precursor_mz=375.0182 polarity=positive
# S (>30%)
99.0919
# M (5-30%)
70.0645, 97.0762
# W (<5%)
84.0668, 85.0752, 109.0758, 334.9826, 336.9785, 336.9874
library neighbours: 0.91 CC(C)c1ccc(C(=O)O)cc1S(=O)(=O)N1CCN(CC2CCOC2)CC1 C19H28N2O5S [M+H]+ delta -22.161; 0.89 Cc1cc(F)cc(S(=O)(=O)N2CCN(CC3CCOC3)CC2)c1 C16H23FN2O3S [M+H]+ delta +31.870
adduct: [M+H]+
neutral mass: 374.0100
formula: C14H16BrFN2O2S
fragments: 99.0919 C5H11N2+, 97.0762 C5H9N2+, 70.0645 C4H8N+
groups: tertiary amine; sulfonamide; benzene ring; piperazine; aryl fluoride; aryl bromide; alkyne
smiles: C#CCCN1CCN(S(=O)(=O)c2ccc(F)cc2Br)CC1
instrument: Bruker timsTOF Pro 2
collision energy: 40 eV
ccs: 171.7
